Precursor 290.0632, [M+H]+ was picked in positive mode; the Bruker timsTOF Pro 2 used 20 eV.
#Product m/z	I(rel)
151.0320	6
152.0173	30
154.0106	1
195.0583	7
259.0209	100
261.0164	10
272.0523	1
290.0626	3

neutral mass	289.0555
formula	C10H15N3O3S2
precursor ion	C10H16N3O3S2+
smiles	CNS(=O)(=O)CCNC(=O)c1csc(C2CC2)n1
name	2-cyclopropyl-N-[2-(methylsulfamoyl)ethyl]-1,3-thiazole-4-carboxamide
